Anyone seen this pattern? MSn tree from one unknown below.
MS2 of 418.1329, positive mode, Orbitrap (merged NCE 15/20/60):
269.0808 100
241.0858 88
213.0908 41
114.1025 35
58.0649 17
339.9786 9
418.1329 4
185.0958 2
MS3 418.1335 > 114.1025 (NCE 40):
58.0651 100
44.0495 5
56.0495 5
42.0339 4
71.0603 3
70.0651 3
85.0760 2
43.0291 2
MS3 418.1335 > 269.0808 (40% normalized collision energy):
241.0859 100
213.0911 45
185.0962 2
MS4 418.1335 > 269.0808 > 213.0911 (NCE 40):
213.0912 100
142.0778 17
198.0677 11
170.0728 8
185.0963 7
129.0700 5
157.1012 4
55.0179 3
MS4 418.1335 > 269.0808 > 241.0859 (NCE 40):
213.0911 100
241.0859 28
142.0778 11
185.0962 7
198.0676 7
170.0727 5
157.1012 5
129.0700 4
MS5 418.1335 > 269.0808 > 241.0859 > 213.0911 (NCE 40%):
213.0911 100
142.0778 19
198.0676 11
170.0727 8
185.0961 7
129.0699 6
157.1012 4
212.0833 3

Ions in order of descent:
C21H24NO6S+ -(C5H11NO2S)-> C16H13O4+ -(C2O2)-> C14H13O2+
C21H24NO6S+ -(C5H11NO2S)-> C16H13O4+ -(CO)-> C15H13O3+ -(CO)-> C14H13O2+
1. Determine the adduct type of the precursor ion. [M+H]+
2. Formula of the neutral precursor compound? C21H23NO6S
3. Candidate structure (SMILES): c12c(C)c(CC(=O)NC3(C)CCS(=O)(=O)C3)c(=O)oc1cc(C)c1c(C)coc12
4. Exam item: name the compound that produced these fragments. N-(3-methyl-1,1-dioxidotetrahydro-3-thienyl)-2-(3,4,9-trimethyl-7-oxo-7H-furo[2,3-f]chromen-8-yl)acetamide
